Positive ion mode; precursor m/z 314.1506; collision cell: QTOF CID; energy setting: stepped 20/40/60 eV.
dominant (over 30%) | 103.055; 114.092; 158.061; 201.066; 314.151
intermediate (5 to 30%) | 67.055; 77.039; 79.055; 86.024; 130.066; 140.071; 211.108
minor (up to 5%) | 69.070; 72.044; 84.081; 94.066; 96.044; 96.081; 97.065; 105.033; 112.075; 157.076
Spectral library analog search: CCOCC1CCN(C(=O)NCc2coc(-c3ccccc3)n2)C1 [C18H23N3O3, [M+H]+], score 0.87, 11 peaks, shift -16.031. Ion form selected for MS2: [M+H]+. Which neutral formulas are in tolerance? C17H19N3O3 (+2.2 ppm), C11H21F2N3O5 (-5.1 ppm), C12H28ClN3S2 (+6.4 ppm); 35 CHNOPSFCl formulas within 10 ppm. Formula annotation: C17H19N3O3. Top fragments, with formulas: 201.066 C11H9N2O2+; 158.061 C10H8NO+; 140.071 C7H10NO2+; 130.066 C9H8N+; 114.092 C6H12NO+; 79.055 C6H7+; 77.039 C6H5+; 67.055 C5H7+. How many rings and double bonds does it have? 10. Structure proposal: O=C(NCc1coc(-c2ccccc2)n1)N1C2CCC1COC2.
